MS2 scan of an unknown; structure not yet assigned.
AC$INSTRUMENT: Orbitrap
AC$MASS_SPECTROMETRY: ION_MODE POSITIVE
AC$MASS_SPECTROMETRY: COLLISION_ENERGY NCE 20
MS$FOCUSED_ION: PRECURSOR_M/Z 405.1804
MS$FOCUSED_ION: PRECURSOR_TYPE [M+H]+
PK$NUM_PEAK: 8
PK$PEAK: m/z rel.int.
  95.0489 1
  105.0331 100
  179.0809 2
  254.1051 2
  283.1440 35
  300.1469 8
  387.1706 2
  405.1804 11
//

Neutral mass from [M+H]+: 405.1804 - 1.0073 = 404.1731 Da.
Even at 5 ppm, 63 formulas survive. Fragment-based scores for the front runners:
C14H22F2N8O4 -0.2 ppm, 100%
C16H28N4O6S +0.4 ppm, 100%
C19H25ClN6O2 +0.9 ppm, 100%
C24H24N2O4 -1.2 ppm, 100%
Result: C24H24N2O4 (-1.2 ppm, RDBE 14). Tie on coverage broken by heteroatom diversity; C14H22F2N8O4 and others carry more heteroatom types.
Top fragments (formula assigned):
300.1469 C17H20N2O3+, loss of C7H5O
283.1440 C17H19N2O2+, loss of C7H6O2
105.0331 C7H5O+, loss of C17H20N2O3; benzoyl
Identified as CCOc1cc(NC(=O)c2ccccc2)c(OCC)cc1NC(=O)c1ccccc1 (molecular formula C24H24N2O4).
